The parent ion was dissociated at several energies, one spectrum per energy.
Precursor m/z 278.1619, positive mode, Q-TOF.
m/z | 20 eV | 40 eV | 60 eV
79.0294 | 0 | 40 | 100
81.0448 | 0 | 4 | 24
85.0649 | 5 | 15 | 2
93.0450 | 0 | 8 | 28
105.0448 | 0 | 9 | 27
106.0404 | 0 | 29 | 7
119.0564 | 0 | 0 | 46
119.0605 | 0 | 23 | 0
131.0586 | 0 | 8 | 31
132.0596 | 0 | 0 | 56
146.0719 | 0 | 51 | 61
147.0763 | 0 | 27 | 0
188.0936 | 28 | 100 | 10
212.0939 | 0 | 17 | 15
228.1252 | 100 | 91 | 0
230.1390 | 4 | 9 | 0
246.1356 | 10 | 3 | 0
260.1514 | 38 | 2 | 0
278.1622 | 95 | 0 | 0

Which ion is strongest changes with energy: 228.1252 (C12H14N5+) at the low end, 79.0294 (C4H3N2+) at the high end.
Adduct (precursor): [M+H]+
Candidate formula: C13H19N5O2
2D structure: COCC(C)(O)CNc1ccc(-n2ccc(C)n2)nn1
